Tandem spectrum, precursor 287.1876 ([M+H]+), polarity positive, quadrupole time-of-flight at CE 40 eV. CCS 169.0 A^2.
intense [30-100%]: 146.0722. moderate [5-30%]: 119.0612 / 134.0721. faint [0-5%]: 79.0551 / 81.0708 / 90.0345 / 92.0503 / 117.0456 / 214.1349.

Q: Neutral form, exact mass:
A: 286.1794
Q: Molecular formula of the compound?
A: C16H22N4O
Q: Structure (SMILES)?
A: Cc1ccc(C#N)c(NCC2(C(=O)N(C)C)CCCC2)n1
